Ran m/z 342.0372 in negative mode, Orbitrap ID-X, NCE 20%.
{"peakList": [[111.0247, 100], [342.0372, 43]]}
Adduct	[M-H]-
Neutral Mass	343.0445
Candidate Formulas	C15H15ClFNO3S (-0.1 ppm), C11H5F4N7O2 (+1.1 ppm), C10H16Cl2FN5OS (+2.4 ppm), C14H14ClNO7 (-4.1 ppm), C7H13F4N3O6S (-4.8 ppm); 55 CHNOPSFCl formulas within 5 ppm
Formula	C15H15ClFNO3S
Fragments	111.0247 C6H4FO-
Smiles	Cc1ccc(Cl)cc1NS(=O)(=O)CCOc1ccc(F)cc1
